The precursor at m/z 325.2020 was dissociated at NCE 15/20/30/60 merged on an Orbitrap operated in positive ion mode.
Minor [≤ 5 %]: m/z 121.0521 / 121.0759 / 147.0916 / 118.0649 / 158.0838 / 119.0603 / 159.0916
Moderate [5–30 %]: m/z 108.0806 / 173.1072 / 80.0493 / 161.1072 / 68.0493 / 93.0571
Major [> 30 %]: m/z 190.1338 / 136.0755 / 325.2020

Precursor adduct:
[M+H]+
What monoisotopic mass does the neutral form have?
324.1950
Elemental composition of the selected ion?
C19H25N4O+
Peak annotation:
190.1338 C11H16N3+, 173.1072 C11H13N2+, 136.0755 C8H10NO+, 108.0806 C7H10N+, 80.0493 C5H6N+
Assign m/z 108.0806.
C7H10N+
Precursor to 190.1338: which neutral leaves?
C8H9NO
Candidate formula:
C19H24N4O
Double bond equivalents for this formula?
10
Substructures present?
amide; aniline nitrogen; pyridine; pyrrolidine
SMILES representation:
CC(C)c1[nH]ccc1C(=O)N1Cc2ncccc2N2CCCC2C1
